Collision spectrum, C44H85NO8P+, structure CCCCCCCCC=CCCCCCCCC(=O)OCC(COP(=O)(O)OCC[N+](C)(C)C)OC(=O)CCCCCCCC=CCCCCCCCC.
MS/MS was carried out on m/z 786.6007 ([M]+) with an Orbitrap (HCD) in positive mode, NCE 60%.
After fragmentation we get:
	56.0492[6]
	60.0805[20]
	71.0726[19]
	86.0960[100]
	98.9838[24]
	104.1066[7]
	124.9995[76]
	184.0734[93]
